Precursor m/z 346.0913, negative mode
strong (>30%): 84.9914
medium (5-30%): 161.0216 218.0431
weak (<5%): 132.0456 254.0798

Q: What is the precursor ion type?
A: [M-H]-
Q: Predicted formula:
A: C15H16F3NO5
Q: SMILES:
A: O=C(O)CN(C(=O)c1ccc(OC(F)(F)F)cc1)C1CCOCC1
Q: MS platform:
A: Bruker timsTOF Pro 2
Q: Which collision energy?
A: 40 eV
Q: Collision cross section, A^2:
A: 179.1
